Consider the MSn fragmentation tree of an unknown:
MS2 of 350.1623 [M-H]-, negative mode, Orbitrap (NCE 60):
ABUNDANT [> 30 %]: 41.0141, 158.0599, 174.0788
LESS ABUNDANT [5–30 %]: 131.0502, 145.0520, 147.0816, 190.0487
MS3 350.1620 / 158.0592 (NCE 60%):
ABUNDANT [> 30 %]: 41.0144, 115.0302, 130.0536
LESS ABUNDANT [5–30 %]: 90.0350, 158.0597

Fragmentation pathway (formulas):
C19H20N5O2-, minus C11H14NO2 gives C8H6N4-
1. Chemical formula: C19H21N5O2
2. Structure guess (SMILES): CC(O)(CCc1ccccc1)C(=O)NCc1nc(-c2ccccn2)n[nH]1
